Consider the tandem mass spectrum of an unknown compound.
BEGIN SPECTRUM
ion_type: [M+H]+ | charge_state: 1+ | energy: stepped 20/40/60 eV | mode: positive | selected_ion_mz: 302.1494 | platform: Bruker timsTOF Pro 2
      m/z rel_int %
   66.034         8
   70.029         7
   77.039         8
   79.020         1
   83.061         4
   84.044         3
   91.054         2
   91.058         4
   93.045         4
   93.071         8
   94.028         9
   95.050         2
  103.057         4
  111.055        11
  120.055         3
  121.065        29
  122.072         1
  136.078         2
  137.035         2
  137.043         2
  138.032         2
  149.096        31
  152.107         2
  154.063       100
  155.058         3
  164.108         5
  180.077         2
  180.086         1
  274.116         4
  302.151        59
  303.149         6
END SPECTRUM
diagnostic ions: 77.039 = phenyl
formula: C16H19N3O3
rdbe: 9
smiles: O=C(NC(C)c1ccc(OCC)cc1)c1ccc(=O)n(C)n1
name: N-[1-(4-ethoxyphenyl)ethyl]-1-methyl-6-oxo-1,6-dihydropyridazine-3-carboxamide
